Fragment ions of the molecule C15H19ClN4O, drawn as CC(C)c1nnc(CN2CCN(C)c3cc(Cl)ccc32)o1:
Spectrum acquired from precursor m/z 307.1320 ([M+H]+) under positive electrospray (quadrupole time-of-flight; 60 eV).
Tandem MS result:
m/z	intensité	attribution
126.011	35	C6H5ClN+
145.076	41	C9H9N2+
165.022	38	C8H6ClN2+
167.038	100	C8H8ClN2+
179.037	55	C9H8ClN2+
180.045	38
181.043	39
